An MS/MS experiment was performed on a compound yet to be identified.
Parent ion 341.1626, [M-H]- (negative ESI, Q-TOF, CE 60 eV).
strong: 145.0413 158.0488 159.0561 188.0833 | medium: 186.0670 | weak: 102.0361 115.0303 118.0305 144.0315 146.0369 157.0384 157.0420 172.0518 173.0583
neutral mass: 342.1692
precursor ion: C18H21N4O3-
fragments: 188.0833 C10H10N3O-, 158.0488 C9H6N2O-, 145.0413 C8H5N2O-
formula: C18H22N4O3
rdbe: 10
groups: amide; lactam; benzene ring; pyrimidine
smiles: CC(C)N1CC(C(=O)N(C)Cc2nc3ccccc3c(=O)[nH]2)CC1=O
